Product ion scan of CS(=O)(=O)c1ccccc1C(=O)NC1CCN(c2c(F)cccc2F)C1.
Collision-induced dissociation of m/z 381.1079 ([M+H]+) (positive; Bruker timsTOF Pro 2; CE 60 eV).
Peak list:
over 30%	183.0120
5 to 30%	81.0343 104.0263 109.0290 120.0227 140.0314 142.0472 151.9935
Collision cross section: 178.8
